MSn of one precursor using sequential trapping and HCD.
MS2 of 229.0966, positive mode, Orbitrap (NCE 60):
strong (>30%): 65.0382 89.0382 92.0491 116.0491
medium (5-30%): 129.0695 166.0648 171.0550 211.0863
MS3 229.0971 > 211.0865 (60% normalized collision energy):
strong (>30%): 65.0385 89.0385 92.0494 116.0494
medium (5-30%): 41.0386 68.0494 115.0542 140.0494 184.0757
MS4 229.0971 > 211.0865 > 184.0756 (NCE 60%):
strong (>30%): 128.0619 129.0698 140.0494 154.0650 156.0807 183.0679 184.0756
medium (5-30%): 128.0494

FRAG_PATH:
C13H13N2O2+ -(H2O)-> C13H11N2O+ -(CHN)-> C12H10NO+
1. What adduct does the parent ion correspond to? [M+H]+
2. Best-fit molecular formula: C13H12N2O2
3. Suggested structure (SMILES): O=C(O)c1ccccc1-n1ccc(C2CC2)n1
